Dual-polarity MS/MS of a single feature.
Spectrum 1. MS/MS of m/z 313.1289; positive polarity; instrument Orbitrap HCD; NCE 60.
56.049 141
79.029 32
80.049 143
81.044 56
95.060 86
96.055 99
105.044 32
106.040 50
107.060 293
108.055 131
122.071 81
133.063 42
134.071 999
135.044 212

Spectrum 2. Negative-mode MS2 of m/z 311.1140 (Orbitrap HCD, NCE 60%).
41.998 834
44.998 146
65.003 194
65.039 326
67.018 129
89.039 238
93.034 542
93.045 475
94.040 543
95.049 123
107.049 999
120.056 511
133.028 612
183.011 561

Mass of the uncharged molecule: 312.1216 from 313.1289 as [M+H]+; 312.1213 from 311.1140 as [M-H]-.
1. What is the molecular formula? C16H16N4O3
2. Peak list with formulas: from the [M+H]+ precursor, 135.044 C8H7O2+; 134.071 C7H8N3+; 107.060 C6H7N2+; 80.049 C5H6N+; 56.049 C3H6N+
3. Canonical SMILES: O=C(Cc1ccc2c(c1)OCO2)N1CC(Nc2ccncn2)C1
4. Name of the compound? 2-(2H-1,3-benzodioxol-5-yl)-1-{3-[(pyrimidin-4-yl)amino]azetidin-1-yl}ethan-1-one
